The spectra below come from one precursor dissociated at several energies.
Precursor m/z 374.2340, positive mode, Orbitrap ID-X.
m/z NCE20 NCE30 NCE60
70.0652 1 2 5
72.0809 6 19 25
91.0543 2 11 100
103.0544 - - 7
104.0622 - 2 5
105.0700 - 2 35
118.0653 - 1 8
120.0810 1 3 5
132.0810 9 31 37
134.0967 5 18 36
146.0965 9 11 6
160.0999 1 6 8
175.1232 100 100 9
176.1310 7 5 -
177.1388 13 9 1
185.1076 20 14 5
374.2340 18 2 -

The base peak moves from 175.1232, C11H15N2+, at the lowest energy to 91.0543, C7H7+, at the highest.
{"adduct": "[M+H]+", "fragments": "185.1076 C12H13N2+, 177.1388 C11H17N2+, 175.1232 C11H15N2+, 146.0965 C10H12N+, 134.0967 C9H12N+, 132.0810 C9H10N+, 105.0700 C8H9+, 91.0543 C7H7+", "formula": "C23H27N5", "smiles": "Cc1nn(-c2ccccc2)c(C)c1C=NN1CCN(Cc2ccccc2)CC1", "name": "SANT-1"}
